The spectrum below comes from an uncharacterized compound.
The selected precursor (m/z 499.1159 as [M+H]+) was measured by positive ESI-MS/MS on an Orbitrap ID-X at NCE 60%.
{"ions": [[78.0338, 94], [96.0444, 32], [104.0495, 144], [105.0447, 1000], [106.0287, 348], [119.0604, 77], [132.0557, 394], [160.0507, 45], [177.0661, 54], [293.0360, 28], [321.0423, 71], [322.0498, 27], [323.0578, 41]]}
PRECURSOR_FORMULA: C23H18F3N6O2S+
Fragment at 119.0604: C7H7N2+
What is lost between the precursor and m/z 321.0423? C9H10N2O2
What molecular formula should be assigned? C23H17F3N6O2S
Structural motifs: amide, imide, urea, thioether, benzene ring, pyridine, trifluoromethyl
Putative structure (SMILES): O=C(CSc1nnc(-c2ccncc2)n1-c1cccc(C(F)(F)F)c1)NC(=O)Nc1ccccc1
